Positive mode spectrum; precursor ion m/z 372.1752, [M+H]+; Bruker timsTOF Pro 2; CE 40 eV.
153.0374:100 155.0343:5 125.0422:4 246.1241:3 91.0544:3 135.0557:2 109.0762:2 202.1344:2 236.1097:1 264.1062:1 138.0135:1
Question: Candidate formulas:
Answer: C20H25N3O2S (+3.2 ppm), C12H29N5O4S2 (+4.9 ppm), C17H23F2N3O4 (+6.1 ppm), C15H23F2N7S (-6.6 ppm); 69 CHNOPSFCl formulas within 10 ppm
Question: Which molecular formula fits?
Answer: C20H25N3O2S
Question: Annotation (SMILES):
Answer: CC(C)c1ccc(C(=O)N2CCCC(C(=O)Nc3ccc(C)cn3)C2)s1
